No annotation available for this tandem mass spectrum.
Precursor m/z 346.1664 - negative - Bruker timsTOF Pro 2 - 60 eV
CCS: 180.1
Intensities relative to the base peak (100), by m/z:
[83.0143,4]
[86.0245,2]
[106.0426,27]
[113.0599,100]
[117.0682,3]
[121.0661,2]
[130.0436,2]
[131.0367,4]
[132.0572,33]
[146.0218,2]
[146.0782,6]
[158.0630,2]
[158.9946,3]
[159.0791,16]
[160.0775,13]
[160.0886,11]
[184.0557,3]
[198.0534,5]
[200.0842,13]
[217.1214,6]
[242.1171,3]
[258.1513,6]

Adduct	[M-H]-
Formula	C19H25NO5
Smiles	COc1cccc(C2(C(=O)N3CCOC(CC(=O)O)C3)CCCC2)c1
